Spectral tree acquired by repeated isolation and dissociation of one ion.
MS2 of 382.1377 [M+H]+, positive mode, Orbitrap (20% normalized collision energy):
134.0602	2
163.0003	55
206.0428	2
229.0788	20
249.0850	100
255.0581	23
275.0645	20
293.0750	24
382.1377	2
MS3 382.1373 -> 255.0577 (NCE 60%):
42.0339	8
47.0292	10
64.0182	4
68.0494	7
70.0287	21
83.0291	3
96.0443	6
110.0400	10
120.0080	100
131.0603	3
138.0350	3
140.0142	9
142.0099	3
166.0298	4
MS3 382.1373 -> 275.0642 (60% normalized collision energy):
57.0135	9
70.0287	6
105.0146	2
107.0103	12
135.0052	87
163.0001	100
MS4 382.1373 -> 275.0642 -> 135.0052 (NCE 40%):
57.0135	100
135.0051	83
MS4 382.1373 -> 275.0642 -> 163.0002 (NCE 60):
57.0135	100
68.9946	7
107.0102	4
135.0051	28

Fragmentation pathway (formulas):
C18H19F3N3O3+ -(C7H10FN)-> C11H9F2N2O3+
C18H19F3N3O3+ -(C7H9N)-> C11H10F3N2O3+ -(C6H8N2O2)-> C5H2F3O+
C18H19F3N3O3+ -(C7H9N)-> C11H10F3N2O3+ -(C5H8N2O)-> C6H2F3O2+
FORMULA	C18H18F3N3O3
SMILES	C(=O)(Nc1ccc(C)cc1)N1CCN(C(=O)c2ccoc2C(F)(F)F)CC1
